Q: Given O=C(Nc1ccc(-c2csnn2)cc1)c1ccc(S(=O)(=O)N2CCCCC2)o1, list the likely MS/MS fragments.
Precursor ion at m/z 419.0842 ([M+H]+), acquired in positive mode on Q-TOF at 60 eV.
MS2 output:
Major [>30%]:
186.0381	84.0809 [C5H10N+]	122.0968	142.0657 [C10H8N+]	115.0547	154.0654	95.0131 [C5H3O2+]	170.0610 [C11H8NO+]
Moderate [5-30%]:
188.0171	148.0219	153.0573	157.0529
CCS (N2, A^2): 190.4
